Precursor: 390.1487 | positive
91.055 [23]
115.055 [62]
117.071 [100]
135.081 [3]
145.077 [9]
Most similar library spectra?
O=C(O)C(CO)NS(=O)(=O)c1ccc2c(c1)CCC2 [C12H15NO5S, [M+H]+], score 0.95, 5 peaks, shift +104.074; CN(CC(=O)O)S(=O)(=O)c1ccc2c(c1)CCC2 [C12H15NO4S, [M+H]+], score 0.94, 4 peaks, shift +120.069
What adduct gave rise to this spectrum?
[M+H]+
Determine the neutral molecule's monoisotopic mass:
389.1409
Formula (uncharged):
C19H23N3O4S
Substructure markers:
91.055 = benzyl/tropylium
Structure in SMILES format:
COC1CC(c2nc(C3CC3)no2)N(S(=O)(=O)c2ccc3c(c2)CCC3)C1
Which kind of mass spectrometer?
Bruker timsTOF Pro 2
Energy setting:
60 eV
Collision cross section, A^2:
189.1
